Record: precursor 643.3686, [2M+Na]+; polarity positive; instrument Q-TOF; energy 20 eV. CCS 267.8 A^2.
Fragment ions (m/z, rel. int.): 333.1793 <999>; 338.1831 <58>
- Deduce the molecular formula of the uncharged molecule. C16H26N2O4
- Composition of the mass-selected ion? C32H52N4NaO8+
